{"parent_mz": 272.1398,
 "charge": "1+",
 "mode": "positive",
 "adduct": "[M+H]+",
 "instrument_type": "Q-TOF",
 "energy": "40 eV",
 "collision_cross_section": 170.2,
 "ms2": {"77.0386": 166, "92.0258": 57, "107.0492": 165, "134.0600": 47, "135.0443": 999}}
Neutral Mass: 271.1321
Formula: C15H17N3O2
Rdbe: 9
Smiles: COc1ccc(-c2nc(C#N)c(NCC(C)C)o2)cc1
